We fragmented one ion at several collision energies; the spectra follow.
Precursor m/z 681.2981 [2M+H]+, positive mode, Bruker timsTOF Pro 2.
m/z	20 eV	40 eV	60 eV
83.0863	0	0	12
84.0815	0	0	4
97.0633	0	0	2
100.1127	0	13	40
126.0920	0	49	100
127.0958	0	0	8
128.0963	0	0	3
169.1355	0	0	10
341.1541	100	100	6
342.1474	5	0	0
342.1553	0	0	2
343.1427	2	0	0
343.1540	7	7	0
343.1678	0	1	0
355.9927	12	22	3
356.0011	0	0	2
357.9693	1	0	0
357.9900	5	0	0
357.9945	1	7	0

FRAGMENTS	126.0920 C7H12NO+, 100.1127 C6H14N+, 83.0863 C6H11+
FORMULA	C16H24N2O4S
NAME	N-[2-(4-methanesulfonylphenoxy)ethyl]-4-methylpiperidine-1-carboxamide
SMILES	CC1CCN(C(=O)NCCOc2ccc(S(C)(=O)=O)cc2)CC1
